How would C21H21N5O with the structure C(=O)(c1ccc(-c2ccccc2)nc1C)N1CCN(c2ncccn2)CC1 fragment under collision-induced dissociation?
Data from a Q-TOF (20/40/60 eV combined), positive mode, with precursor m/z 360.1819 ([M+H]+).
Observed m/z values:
196.076 1.00
168.081 0.62
360.183 0.52
141.070 0.29
167.073 0.20
198.090 0.07
115.055 0.05
153.058 0.05
151.054 0.04
128.063 0.03
170.095 0.03
Collision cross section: 195.8
